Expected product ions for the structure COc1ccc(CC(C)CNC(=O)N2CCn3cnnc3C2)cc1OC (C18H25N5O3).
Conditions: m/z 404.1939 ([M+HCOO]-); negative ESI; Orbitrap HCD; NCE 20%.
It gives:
tall (30-100%): 44.998 123.067 [C5H7N4-] 358.188 [C18H24N5O3-]
